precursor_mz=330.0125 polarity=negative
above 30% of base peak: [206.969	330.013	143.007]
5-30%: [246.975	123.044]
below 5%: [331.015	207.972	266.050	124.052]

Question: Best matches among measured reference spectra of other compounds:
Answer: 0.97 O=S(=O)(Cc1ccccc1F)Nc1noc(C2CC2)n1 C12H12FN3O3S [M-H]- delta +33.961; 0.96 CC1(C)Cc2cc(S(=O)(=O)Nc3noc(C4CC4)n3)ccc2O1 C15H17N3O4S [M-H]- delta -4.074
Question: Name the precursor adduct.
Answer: [M-H]-
Question: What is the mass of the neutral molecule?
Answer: 331.0194
Question: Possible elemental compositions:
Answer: C11H8F6NO2P (+0.3 ppm), C12H11ClFN3O3S (+1.2 ppm), C10H7F2N5O4S (+3.3 ppm), C11H9NO11 (+6.7 ppm); 95 CHNOPSFCl formulas within 10 ppm
Question: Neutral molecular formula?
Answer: C12H11ClFN3O3S
Question: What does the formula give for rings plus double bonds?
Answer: 8
Question: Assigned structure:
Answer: O=S(=O)(Cc1ccc(F)c(Cl)c1)Nc1noc(C2CC2)n1
Question: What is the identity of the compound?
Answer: 1-(3-chloro-4-fluorophenyl)-N-(5-cyclopropyl-1,2,4-oxadiazol-3-yl)methanesulfonamide
Question: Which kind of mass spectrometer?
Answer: Bruker timsTOF Pro 2
Question: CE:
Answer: 20 eV
Question: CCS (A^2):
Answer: 172.2
